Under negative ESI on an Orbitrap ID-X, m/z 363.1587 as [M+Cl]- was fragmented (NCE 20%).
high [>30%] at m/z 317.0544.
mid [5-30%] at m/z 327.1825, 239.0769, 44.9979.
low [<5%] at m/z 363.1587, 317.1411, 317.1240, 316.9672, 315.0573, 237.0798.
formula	C18H24N4O2
rdbe	9
